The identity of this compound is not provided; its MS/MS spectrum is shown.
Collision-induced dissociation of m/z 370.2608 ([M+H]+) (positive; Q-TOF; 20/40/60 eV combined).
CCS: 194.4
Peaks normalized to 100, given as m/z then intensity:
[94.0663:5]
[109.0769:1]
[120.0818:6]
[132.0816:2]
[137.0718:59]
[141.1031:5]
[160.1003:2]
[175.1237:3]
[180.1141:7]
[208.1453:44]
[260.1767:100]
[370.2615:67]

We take [M+H]+, so the intact neutral weighs 370.2608 - 1.0073 = 369.2535 Da.
10 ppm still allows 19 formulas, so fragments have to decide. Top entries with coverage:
C18H32FN5O2 -1.3 ppm, 57%
C21H31N5O +1.8 ppm, 100%
C16H31F4N5 +5.3 ppm, 65%
m/z 137.0718 is explained by C21H31N5O as C7H9N2O+; no subformula of C16H31F4N5 matches it.
Fragment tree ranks C21H31N5O first (+1.8 ppm, RDBE 9).
Top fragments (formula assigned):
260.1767 C15H22N3O+, loss of C6H10N2
208.1453 C11H18N3O+, loss of C10H14N2
180.1141 C9H14N3O+, loss of C12H18N2
141.1031 C7H13N2O+, loss of C14H19N3
137.0718 C7H9N2O+, loss of C14H23N3
120.0818 C8H10N+, loss of C13H22N4O
94.0663 C6H8N+, loss of C15H24N4O
Substructures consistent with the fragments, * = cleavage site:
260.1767 *C(=O)NC(C)CCN1CCN(c2ccccc2)CC1
208.1453 *CCC(C)NC(=O)N1CCC(C#N)CC1
180.1141 *C(C)NC(=O)N1CCC(C#N)CC1
137.0718 *C(=O)N1CCC(C#N)CC1
Record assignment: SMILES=CC(CCN1CCN(c2ccccc2)CC1)NC(=O)N1CCC(C#N)CC1; formula=C21H31N5O
